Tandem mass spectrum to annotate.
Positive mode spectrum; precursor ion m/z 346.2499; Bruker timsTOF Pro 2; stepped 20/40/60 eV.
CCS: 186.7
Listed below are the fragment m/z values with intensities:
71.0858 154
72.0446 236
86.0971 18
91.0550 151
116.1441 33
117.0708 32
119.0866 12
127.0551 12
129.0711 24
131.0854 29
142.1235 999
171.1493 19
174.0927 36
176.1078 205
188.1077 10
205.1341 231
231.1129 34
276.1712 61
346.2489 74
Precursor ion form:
[M+H]+
Molecular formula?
C20H31N3O2
Please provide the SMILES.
CCC(CC)N(CC)C(=O)NCC1CC(=O)N(C)C1c1ccccc1
